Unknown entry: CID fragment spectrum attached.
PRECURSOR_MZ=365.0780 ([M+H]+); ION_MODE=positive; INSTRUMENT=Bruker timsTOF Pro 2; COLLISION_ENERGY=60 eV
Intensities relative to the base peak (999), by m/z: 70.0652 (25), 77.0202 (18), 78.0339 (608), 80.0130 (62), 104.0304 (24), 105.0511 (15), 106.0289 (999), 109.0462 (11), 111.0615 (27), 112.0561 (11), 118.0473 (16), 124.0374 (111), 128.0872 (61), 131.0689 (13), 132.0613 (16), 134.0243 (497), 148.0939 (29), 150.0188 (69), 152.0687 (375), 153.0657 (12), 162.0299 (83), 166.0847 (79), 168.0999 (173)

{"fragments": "168.0999 C7H13F3N+, 166.0847 C7H11F3N+, 152.0687 C6H9F3N+, 124.0374 C4H5F3N+, 106.0289 C6H4NO+", "formula": "C14H15F3N2O4S", "rdbe": "7", "groups": "sulfonamide; benzene ring; piperidine; trifluoromethyl", "smiles": "O=S(=O)(c1ccc2[nH]c(=O)oc2c1)N1CCCC(C(F)(F)F)C1C"}
